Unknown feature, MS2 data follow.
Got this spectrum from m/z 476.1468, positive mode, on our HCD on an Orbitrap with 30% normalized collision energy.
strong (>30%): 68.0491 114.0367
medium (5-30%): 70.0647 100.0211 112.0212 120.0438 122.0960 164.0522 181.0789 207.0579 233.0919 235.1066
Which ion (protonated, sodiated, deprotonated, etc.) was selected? [M+H]+. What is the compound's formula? C22H25N3O7S. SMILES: CC(O)C1C(=O)N2C(C(=O)O)=C(SC3CNC(C(=O)Nc4cccc(C(=O)O)c4)C3)C(C)C12. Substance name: Ertapenem.
